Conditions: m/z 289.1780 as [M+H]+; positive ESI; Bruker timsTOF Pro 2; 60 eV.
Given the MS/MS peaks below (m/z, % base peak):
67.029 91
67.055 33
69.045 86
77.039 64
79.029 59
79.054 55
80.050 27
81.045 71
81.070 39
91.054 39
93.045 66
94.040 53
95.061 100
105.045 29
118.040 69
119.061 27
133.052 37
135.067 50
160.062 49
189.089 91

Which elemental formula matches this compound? C14H20N6O
Q: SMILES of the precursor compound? Nc1nc(N2CCCCC(CO)C2)cc(-n2cccn2)n1
